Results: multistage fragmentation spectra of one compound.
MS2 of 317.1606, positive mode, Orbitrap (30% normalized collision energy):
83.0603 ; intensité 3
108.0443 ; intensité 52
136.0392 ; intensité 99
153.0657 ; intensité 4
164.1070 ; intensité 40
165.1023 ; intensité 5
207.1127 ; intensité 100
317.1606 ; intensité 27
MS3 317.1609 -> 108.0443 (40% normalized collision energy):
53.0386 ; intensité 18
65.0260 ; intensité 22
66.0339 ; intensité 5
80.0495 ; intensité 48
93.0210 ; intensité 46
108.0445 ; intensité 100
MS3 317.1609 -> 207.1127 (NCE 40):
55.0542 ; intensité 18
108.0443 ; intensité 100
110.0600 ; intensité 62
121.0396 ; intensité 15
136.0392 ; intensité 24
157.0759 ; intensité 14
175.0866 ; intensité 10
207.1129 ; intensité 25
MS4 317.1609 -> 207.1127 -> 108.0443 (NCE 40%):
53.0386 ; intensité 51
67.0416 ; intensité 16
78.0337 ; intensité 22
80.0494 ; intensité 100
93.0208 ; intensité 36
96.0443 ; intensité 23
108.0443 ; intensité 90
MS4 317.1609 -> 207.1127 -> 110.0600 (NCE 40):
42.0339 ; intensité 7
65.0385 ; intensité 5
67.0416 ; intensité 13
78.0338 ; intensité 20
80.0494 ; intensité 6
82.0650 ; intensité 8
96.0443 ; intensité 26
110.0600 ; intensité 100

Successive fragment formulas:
C16H21N4O3+ -(C10H15N3O2)-> C6H6NO+
C16H21N4O3+ -(C5H6N2O)-> C11H15N2O2+ -(C5H9NO)-> C6H6NO+
C16H21N4O3+ -(C5H6N2O)-> C11H15N2O2+ -(C5H7NO)-> C6H8NO+
Question: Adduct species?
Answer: [M+H]+
Question: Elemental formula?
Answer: C16H20N4O3
Question: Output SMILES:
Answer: CC(C)C(NC(=O)c1cccc(=O)n1C)c1nc(C2CC2)no1
